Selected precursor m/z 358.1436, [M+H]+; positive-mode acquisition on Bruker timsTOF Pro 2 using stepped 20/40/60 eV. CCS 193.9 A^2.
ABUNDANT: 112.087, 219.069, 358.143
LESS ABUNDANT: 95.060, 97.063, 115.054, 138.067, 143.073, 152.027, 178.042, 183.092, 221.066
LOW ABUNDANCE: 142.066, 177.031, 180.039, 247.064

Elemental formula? C18H20ClN5O. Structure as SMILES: Cc1cc(NC(=O)Cc2c(C)nn(-c3ccc(Cl)cc3)c2C)n(C)n1.
